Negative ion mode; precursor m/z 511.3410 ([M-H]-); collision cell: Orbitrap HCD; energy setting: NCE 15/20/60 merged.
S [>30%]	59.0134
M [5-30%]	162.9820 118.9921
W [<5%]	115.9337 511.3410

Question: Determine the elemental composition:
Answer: C32H48O5
Question: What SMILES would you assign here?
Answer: CC(=O)OC1CCC2(C)C(CCC3(C)C2C(=O)C=C2C4C(C)C(C)CCC4(C)CCC23C)C1(C)C(=O)O
Question: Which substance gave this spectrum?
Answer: AKBA
Question: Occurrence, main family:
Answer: Burseraceae
